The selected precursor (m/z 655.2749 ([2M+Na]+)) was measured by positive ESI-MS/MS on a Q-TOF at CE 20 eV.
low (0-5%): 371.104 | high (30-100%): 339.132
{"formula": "C17H20N2O4", "fragments": "339.132 C17H20N2NaO4+"}
